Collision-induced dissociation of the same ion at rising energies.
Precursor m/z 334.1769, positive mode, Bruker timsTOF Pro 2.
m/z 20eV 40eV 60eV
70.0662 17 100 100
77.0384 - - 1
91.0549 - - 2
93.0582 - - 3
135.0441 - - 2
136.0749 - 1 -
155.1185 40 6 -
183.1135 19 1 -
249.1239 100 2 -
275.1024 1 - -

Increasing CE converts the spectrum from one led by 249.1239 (C13H17N2O3+) to one led by 70.0662 (C4H8N+).
Adduct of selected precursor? [M+H]+
Which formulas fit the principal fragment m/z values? 249.1239 C13H17N2O3+; 183.1135 C9H15N2O2+; 155.1185 C8H15N2O+; 70.0662 C4H8N+
What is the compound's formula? C17H23N3O4
SMILES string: Cc1cc(NC(=O)C2CCCN2C(=O)NC(C)C)ccc1C(=O)O
